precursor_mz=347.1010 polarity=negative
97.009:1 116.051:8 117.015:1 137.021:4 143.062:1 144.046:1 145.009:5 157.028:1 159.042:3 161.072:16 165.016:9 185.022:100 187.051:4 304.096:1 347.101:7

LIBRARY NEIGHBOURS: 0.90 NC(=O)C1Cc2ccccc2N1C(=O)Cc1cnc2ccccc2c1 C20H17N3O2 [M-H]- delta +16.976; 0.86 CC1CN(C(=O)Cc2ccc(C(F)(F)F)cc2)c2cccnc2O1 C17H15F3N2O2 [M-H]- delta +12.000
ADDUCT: [M-H]-
CANDIDATE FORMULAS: C18H15F3N2O2 (-0.8 ppm), C15H19ClF6 (+0.9 ppm), C16H20N4OS2 (+1.2 ppm), C10H16F4N4O5 (+7.5 ppm); 94 CHNOPSFCl formulas within 10 ppm
FORMULA: C18H15F3N2O2
RDBE: 11
SMILES: NC(=O)C1Cc2ccccc2N1C(=O)Cc1ccc(C(F)(F)F)cc1
NAME: (2S)-1-{2-[4-(trifluoromethyl)phenyl]acetyl}-2,3-dihydro-1H-indole-2-carboxamide
INSTRUMENT: Bruker timsTOF Pro 2
COLLISION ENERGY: stepped 20/40/60 eV
CCS: 189.1
